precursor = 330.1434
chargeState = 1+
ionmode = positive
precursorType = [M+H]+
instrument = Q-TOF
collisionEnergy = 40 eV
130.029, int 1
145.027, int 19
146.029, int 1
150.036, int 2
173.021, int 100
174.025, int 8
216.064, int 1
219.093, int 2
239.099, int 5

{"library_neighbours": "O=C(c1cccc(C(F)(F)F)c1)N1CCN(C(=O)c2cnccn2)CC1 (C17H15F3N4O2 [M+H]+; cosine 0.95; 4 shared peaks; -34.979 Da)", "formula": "C15H18F3N3O2", "rdbe": "7", "smiles": "CCNC(=O)N1CCN(C(=O)c2ccccc2C(F)(F)F)CC1"}
